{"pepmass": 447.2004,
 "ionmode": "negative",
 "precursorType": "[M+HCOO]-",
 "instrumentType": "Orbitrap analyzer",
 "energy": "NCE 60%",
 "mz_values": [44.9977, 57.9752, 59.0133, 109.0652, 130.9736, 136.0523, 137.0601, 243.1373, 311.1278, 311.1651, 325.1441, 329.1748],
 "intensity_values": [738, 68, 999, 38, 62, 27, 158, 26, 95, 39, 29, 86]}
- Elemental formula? C23H30O6
- Which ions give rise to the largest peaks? 329.1748 C20H25O4-; 311.1278 C19H19O4-; 137.0601 C8H9O2-; 59.0133 C2H3O2-; 44.9977 CHO2-
- The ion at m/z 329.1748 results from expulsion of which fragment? C4H6O4
- Identify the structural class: Pregnane steroids
- Annotated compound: Cortisone acetate
- Write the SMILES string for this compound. CC(=O)OCC(=O)C1(O)CCC2C3CCC4=CC(=O)CCC4(C)C3C(=O)CC21C
